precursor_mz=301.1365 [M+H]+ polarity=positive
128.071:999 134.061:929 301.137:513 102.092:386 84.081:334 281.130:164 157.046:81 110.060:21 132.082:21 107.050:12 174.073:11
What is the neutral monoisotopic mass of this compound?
300.1285
Formula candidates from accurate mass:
C14H18F2N2O3 (+2.2 ppm), C12H15F3N6 (-6.0 ppm), C14H21ClF4 (+8.1 ppm); 37 CHNOPSFCl formulas within 10 ppm
So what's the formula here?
C14H18F2N2O3
Substructures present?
alcohol, urea, benzene ring, piperidine
Connectivity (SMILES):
O=C(NCc1ccccc1OC(F)F)N1CCC(O)CC1
Instrument:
Bruker timsTOF Pro 2
CE:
20 eV
Collision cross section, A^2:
165.9
